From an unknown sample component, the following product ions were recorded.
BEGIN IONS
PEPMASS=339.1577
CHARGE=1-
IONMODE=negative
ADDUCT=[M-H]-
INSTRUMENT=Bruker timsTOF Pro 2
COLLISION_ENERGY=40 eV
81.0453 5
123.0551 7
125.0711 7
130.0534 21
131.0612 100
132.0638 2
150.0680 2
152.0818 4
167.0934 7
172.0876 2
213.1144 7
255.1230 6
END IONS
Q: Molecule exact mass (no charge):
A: 340.1648
Q: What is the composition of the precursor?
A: C17H19N6O2-
Q: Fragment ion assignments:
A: 255.1230 C14H15N4O-, 213.1144 C12H13N4-, 167.0934 C7H11N4O-, 131.0612 C8H7N2-, 130.0534 C8H6N2-, 125.0711 C6H9N2O-, 123.0551 C6H7N2O-, 81.0453 C4H5N2-
Q: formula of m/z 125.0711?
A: C6H9N2O-
Q: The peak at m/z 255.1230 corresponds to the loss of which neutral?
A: C3H4N2O
Q: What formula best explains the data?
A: C17H20N6O2
Q: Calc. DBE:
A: 11
Q: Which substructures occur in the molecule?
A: amide; tertiary amine; benzene ring; pyrrolidine; pyrazole
Q: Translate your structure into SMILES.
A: CC(=O)NC1(c2nc(C)no2)CCN(Cc2ccc3cn[nH]c3c2)C1
